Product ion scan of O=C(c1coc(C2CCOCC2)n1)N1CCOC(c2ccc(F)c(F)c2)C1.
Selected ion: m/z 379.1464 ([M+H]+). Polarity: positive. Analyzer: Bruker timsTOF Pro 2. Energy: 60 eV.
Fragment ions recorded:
Major, > 30 %: m/z 77.040 79.055 94.066 96.081 [C6H10N+] 106.066 122.061 [C7H8NO+] 127.036 [C7H5F2+] 133.046 134.059 [C8H8NO+] 150.055 [C8H8NO2+] 152.071 [C8H10NO2+] 164.044 [C10H6F2+] 180.065 [C9H10NO3+]
Moderate, 5–30 %: m/z 80.050 124.076 145.045 [C7H7F2O+] 151.036 [C9H5F2+] 151.063 [C8H9NO2+] 153.047 166.048 [C9H6F2N+]
